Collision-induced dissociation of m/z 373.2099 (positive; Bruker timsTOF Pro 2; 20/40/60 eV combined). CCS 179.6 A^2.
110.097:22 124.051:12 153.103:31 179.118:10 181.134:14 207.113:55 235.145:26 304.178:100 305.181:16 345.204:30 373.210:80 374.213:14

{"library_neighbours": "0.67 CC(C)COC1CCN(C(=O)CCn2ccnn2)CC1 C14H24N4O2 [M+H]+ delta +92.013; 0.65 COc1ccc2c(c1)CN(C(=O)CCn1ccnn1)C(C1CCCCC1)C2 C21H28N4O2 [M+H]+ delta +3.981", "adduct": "[M+H]+", "neutral_mass": "372.2022", "formula": "C17H24N8O2", "smiles": "O=C(CCn1ccnn1)N1CC2CCCN(C(=O)CCn3ccnn3)C2C1"}
